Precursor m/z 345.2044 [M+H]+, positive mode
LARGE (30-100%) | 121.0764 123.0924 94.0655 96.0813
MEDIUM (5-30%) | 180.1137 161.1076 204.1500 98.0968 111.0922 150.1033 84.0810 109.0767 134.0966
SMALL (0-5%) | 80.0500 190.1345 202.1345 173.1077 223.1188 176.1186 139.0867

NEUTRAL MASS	344.1961
CANDIDATE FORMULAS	C19H27F3O2 (+2.3 ppm), C17H24N6O2 (+3.0 ppm), C10H29FN8S2 (+8.9 ppm); 37 CHNOPSFCl formulas within 10 ppm
FORMULA	C17H24N6O2
GROUPS	lactam, secondary amine, pyrimidine
SMILES	n1cc(CNC2CCCCN(Cc3nc(C)no3)C2=O)cnc1CC
NAME	3-{[(2-ethylpyrimidin-5-yl)methyl]amino}-1-[(3-methyl-1,2,4-oxadiazol-5-yl)methyl]azepan-2-one
INSTRUMENT	Bruker timsTOF Pro 2
COLLISION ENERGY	40 eV
CCS	174.9
